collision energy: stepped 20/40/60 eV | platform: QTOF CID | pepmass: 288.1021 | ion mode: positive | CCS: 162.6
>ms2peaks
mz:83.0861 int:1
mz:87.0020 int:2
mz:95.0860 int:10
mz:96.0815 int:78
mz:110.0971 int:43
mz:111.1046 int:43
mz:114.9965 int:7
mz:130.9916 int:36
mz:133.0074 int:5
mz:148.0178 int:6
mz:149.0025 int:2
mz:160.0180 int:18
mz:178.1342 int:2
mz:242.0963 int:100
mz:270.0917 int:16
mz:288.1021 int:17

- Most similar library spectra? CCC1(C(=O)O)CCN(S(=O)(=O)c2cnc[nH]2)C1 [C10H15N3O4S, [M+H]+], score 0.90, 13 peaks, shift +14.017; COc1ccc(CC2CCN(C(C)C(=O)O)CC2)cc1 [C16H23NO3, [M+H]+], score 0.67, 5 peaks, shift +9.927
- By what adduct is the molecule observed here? [M+H]+
- Best-fit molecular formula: C11H17N3O4S
- Formula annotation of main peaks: 270.0917 C11H16N3O3S+, 242.0963 C10H16N3O2S+, 160.0180 C4H6N3O2S+, 130.9916 C3H3N2O2S+, 111.1046 C7H13N+, 110.0971 C7H12N+, 96.0815 C6H10N+, 95.0860 C7H11+
- Propose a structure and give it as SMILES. CC(C)C1(C(=O)O)CCN(S(=O)(=O)c2c[nH]cn2)C1
